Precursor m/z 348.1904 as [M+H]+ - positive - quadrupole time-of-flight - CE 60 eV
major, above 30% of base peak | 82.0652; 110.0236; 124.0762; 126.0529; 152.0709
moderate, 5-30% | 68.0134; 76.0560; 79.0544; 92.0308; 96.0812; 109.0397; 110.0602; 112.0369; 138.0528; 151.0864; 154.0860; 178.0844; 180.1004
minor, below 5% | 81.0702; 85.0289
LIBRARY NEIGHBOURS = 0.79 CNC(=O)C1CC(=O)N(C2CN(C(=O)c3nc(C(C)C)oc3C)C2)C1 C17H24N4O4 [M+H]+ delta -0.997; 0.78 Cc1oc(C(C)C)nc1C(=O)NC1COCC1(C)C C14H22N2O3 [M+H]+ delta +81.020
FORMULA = C16H24F3N3O2
GROUPS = amide; tertiary amine; piperidine; trifluoromethyl
SMILES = Cc1oc(C(C)C)nc1C(=O)NCC1CCCN(CC(F)(F)F)C1
